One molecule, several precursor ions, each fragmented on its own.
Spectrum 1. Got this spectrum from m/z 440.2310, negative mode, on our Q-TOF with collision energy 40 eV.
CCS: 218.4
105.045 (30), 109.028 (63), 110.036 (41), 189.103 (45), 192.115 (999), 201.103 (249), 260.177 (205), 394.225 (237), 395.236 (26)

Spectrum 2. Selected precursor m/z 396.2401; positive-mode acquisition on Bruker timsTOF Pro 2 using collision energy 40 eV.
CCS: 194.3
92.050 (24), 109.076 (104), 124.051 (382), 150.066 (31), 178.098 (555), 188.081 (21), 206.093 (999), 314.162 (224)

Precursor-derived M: 395.2328 from 440.2310 as [M+HCOO]-; 395.2328 from 396.2401 as [M+H]+.
1. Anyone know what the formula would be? C22H29N5O2
2. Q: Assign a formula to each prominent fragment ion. from the [M+H]+ precursor, 314.162 C16H20N5O2+, 206.093 C10H12N3O2+, 178.098 C9H12N3O+, 124.051 C5H6N3O+, 109.076 C6H9N2+
3. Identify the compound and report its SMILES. O=C(NCc1cccnc1)C1CCN(c2cncc(OCC3CCCC3)n2)CC1
